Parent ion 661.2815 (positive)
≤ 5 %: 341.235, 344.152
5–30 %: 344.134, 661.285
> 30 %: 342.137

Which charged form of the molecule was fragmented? [2M+Na]+. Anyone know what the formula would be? C15H21N5OS. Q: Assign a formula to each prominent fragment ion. 342.137 C15H21N5NaOS+. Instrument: Bruker timsTOF Pro 2. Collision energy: 20/40/60 eV combined. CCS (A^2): 262.2.
